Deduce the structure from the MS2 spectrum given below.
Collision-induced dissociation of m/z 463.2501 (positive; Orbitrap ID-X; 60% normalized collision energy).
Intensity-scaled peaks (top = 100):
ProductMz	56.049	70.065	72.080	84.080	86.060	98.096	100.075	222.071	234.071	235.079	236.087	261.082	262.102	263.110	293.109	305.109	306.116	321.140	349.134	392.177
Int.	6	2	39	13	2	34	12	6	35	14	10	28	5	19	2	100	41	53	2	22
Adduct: [M+H]+
Formula: C27H31FN4O2
Smiles: c12cc(F)ccc1nc(-c1ccc(CN3CCOCC3)cc1)cc2C(=O)NCCN1CCCC1
